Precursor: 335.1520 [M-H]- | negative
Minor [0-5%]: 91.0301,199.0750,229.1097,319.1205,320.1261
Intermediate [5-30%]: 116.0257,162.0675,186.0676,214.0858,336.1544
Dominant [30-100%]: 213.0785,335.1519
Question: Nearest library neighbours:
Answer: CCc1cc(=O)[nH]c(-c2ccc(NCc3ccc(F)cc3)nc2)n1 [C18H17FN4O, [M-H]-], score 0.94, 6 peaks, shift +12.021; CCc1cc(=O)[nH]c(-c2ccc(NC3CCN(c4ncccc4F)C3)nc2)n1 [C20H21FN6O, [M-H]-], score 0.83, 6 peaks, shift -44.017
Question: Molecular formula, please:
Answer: C19H20N4O2
Question: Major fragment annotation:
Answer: 213.0785 C11H9N4O-; 186.0676 C10H8N3O-; 91.0301 C5H3N2-
Question: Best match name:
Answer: 2-(6-{[(3-methoxyphenyl)methyl]amino}pyridin-3-yl)-5,6-dimethyl-3,4-dihydropyrimidin-4-one
Question: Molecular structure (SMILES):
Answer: COc1cccc(CNc2ccc(-c3nc(C)c(C)c(=O)[nH]3)cn2)c1
Question: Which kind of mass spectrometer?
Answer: Bruker timsTOF Pro 2
Question: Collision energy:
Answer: 20/40/60 eV combined
Question: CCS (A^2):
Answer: 192.5
